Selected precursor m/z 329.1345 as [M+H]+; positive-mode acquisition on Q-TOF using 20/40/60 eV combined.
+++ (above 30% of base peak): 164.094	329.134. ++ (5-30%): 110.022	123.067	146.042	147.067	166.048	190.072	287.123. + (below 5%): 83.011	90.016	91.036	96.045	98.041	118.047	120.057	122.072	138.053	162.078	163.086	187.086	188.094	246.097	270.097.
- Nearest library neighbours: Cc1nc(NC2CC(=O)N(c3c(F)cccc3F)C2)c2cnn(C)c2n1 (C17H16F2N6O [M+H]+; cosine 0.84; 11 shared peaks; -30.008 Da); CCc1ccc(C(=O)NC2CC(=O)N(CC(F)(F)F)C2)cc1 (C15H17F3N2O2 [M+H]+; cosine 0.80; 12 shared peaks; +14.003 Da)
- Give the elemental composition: C13H15F3N6O
- Which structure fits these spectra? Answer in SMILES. C1C(Nc2nc(C)nc3c2cnn3C)CC(=O)N1CC(F)(F)F
